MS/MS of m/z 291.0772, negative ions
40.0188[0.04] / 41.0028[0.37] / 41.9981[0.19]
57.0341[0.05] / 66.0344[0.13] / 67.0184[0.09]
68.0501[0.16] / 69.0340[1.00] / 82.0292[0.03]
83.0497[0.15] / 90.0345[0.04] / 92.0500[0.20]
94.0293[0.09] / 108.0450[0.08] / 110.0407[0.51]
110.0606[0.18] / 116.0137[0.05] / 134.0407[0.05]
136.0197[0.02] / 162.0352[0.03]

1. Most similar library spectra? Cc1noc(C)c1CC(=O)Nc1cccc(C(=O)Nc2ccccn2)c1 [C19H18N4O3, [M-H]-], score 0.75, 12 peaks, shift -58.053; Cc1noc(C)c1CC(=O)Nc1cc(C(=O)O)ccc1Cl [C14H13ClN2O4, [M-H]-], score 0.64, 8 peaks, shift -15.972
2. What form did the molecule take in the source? [M-H]-
3. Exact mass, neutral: 292.0859
4. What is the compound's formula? C14H13FN2O4
5. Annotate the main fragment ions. 110.0407 C6H5FN-; 92.0500 C6H6N-; 41.0028 C2HO-
6. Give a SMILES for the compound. Cc1noc(C)c1CC(=O)Nc1ccc(F)c(C(=O)O)c1
7. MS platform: Orbitrap ID-X
8. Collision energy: NCE 60%
